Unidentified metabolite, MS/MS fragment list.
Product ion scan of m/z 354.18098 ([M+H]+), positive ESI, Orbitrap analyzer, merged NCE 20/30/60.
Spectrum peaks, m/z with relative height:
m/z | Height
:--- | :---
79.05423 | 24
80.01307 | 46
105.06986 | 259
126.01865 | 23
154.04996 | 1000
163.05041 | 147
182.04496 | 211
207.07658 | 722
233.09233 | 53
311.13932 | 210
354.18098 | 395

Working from [M+H]+: M = 354.18098 - 1.0073 = 353.1737 Da.
Candidate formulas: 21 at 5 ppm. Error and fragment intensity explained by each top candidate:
C20H23N3O3 -0.7 ppm, 92%
C15H26F3N3OS -3.3 ppm, 87%
C17H24FN3O4 -3.9 ppm, 92%
Rather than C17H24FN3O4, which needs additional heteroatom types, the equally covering C20H23N3O3 is selected (-0.7 ppm, RDBE 11).
Subformula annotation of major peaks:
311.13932 C18H19N2O3+, loss of C2H5N
233.09233 C12H13N2O3+, loss of C8H11N
207.07658 C10H11N2O3+, loss of C10H13N
163.05041 C8H7N2O2+, loss of C12H17NO
105.06986 C8H9+, loss of C12H15N3O3
Which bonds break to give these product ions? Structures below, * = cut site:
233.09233 *CCN(CC*)C(=O)c1ccc2c(n1)OCCO2
105.06986 *CCc1ccccc1
Compound: O=C(c1ccc2c(n1)OCCO2)N1CCN(CCc2ccccc2)CC1; Formula: C20H23N3O3
